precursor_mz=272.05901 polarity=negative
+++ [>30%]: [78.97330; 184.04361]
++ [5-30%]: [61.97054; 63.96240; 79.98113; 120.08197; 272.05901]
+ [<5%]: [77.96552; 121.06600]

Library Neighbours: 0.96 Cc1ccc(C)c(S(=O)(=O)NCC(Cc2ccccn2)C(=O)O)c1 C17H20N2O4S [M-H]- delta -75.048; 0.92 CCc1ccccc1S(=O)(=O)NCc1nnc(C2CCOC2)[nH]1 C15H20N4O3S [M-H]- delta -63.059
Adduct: [M-H]-
Formula: C11H15NO5S
Fragments: 184.04361 C8H10NO2S-, 79.98113 H2NO2S-, 78.97330 HNO2S-
Smiles: Cc1ccc(S(=O)(=O)NCC(O)C(=O)O)c(C)c1
Instrument: Orbitrap ID-X, MSn scans merged into one pseudo-MS2
Collision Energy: stepped or merged NCE 20/30/40/60
